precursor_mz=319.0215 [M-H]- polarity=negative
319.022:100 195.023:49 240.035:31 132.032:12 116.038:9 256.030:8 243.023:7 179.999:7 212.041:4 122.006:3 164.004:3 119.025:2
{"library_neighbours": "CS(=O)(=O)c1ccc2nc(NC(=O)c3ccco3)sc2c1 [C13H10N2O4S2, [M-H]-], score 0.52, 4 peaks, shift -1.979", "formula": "C14H12N2O3S2", "fragments": "240.035 C13H8N2OS-", "smiles": "CS(=O)(=O)c1ccc(Nc2nc(-c3ccoc3)cs2)cc1", "instrument": "Orbitrap ID-X", "collision_energy": "NCE 20/45/60 merged"}
